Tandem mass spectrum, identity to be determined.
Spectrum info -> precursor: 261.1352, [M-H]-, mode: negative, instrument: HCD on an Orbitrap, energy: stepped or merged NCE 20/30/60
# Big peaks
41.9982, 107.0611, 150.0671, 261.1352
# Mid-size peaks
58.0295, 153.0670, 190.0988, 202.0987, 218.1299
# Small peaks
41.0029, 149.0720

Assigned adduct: [M-H]-. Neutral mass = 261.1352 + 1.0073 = 262.1425 Da.
Q: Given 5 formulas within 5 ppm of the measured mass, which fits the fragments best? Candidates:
C13H26OS2 -0.1 ppm, 1%
C8H19ClN8 +1.4 ppm, 72%
C13H18N4O2 -1.9 ppm, 100%
C8H18F4N4O +3.1 ppm, 13%
C12H22O6 +3.2 ppm, 1%
Fragment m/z 41.9982 (CNO-) is derivable from C13H18N4O2 only; C8H19ClN8 lacks the atoms for it.
Note: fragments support C13H18N4O2 best. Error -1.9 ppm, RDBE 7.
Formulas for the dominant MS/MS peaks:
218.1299 C12H16N3O-, loss of isocyanic acid (CHNO)
202.0987 C11H12N3O-, loss of C2H5NO
190.0988 C10H12N3O-, loss of C3H5NO
150.0671 C7H8N3O-, loss of C6H9NO
107.0611 C6H7N2-, loss of C7H10N2O2
58.0295 C2H4NO-, loss of C11H13N3O
41.9982 CNO-, loss of C12H17N3O; cyanate
So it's n1cc(C(=O)NC2(CC(N)=O)CCC2)c(C)nc1C, which fits C13H18N4O2.
